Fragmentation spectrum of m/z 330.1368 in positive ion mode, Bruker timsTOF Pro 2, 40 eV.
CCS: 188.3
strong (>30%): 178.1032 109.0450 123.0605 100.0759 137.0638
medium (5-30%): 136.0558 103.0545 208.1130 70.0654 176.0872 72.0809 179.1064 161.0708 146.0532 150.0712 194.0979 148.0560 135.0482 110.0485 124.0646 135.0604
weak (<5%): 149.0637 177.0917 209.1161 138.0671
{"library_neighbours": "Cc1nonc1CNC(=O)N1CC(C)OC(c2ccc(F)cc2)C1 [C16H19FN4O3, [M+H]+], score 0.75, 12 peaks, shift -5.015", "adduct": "[M+H]+", "formula": "C16H16FN5O2", "precursor_ion": "C16H17FN5O2+", "fragments": "178.1032 C11H13FN+, 137.0638 C8H8FN+, 123.0605 C8H8F+, 109.0450 C7H6F+, 100.0759 C5H10NO+", "smiles": "CC1CN(C(=O)Cn2cnc(C#N)n2)CC(c2ccc(F)cc2)O1"}
